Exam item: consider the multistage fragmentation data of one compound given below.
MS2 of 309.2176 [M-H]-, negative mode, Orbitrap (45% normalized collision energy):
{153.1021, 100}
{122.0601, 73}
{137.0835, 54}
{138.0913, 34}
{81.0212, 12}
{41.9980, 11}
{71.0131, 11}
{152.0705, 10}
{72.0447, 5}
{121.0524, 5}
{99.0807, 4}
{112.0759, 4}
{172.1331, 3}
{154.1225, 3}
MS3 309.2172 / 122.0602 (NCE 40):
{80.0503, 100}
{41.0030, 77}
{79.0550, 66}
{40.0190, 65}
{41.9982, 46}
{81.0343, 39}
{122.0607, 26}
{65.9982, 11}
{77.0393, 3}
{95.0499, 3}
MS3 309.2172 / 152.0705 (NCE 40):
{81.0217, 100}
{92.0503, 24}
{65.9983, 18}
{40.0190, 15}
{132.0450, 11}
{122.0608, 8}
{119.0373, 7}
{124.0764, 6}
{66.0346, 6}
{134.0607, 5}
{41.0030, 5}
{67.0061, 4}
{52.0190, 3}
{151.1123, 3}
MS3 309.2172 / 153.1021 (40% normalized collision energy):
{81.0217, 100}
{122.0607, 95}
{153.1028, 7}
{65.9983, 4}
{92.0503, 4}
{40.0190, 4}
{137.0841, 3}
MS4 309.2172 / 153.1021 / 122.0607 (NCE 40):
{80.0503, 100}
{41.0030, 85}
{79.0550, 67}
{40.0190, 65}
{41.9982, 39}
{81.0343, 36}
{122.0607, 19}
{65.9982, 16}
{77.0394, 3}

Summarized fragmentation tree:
C17H29N2O3-, minus C10H21NO2 gives C7H8NO-
C17H29N2O3-, minus C9H19NO gives C8H10NO2-
Chemical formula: C17H30N2O3
SMILES: CCCCCC(O)CCC(=O)NNC1=CC(=O)CC(C)(C)C1
